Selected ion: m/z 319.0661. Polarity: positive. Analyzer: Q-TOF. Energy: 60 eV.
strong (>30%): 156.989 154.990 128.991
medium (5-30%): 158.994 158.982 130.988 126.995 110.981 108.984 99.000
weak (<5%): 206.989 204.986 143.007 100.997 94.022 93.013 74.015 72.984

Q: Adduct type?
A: [M+H]+
Q: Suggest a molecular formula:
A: C13H13ClF2N2O3
Q: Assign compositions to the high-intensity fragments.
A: 204.986 C8H4ClF2O2+, 154.990 C7H4ClO2+, 128.991 C6H3ClF+, 126.995 C6H4ClO+, 108.984 C6H2Cl+, 99.000 C5H4Cl+, 74.015 C6H2+
Q: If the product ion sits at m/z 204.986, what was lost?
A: C5H10N2O
Q: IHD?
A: 7
Q: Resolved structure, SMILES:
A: O=C1CCC(NC(=O)c2cc(Cl)ccc2OC(F)F)CN1
Q: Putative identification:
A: 5-chloro-2-(difluoromethoxy)-N-(6-oxopiperidin-3-yl)benzamide
